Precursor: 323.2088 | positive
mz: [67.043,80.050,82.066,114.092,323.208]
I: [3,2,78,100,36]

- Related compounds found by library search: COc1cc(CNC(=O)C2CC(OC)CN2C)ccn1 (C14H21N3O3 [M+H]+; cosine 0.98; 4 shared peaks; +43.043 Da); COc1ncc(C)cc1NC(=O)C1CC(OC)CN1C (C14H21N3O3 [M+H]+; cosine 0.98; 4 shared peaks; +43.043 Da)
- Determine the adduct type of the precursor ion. [M+H]+
- Formula: C16H26N4O3
- Annotate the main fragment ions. 114.092 C6H12NO+; 82.066 C5H8N+; 67.043 C4H5N+
- Hydrogen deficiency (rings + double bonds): 6
- Present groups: amide; methoxy; tertiary amine; piperazine; pyrrolidine
- Structure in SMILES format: COC1CC(C(=O)N2CCN(Cc3cc(C)no3)CC2)N(C)C1
- Which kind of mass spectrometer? Bruker timsTOF Pro 2
- Collision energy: 20/40/60 eV combined
